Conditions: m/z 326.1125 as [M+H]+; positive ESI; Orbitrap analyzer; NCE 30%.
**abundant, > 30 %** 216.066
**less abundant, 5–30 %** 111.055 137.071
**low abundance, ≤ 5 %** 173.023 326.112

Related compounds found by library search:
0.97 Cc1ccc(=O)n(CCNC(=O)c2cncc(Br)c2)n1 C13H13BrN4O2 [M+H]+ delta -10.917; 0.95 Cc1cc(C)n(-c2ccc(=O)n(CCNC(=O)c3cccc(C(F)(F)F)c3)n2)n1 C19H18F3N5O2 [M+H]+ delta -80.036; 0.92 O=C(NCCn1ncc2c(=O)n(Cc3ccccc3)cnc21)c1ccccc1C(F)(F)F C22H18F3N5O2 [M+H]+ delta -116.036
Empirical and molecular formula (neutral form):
C17H15N3O4
What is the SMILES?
Cc1ccc(=O)n(CCNC(=O)c2cc(=O)c3ccccc3o2)n1
